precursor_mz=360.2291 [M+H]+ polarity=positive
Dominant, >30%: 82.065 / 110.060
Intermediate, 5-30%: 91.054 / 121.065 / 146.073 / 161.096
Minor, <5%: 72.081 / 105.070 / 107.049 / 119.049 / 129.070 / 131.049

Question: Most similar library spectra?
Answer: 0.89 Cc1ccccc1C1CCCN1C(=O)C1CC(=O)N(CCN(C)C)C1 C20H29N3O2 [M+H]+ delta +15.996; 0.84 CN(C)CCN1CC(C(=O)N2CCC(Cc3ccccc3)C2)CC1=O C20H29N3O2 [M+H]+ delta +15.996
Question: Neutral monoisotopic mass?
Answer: 359.2209
Question: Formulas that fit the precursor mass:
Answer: C15H32F3N3OS (0.0 ppm), C10H30FN9O2S (-2.5 ppm), C20H29N3O3 (+2.6 ppm), C13H26FN9O2 (+6.9 ppm), C17H30F5NO (-8.2 ppm); 27 CHNOPSFCl formulas within 10 ppm
Question: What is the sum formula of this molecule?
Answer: C20H29N3O3
Question: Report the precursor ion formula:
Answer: C20H30N3O3+
Question: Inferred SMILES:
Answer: C(CN(C)C)N1CC(C(=O)N2CCCC2c2ccccc2OC)CC1=O
Question: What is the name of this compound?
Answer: 1-[2-(dimethylamino)ethyl]-4-[2-(2-methoxyphenyl)pyrrolidine-1-carbonyl]pyrrolidin-2-one
Question: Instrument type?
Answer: Bruker timsTOF Pro 2
Question: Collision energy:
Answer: 60 eV
Question: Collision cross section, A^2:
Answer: 187.6
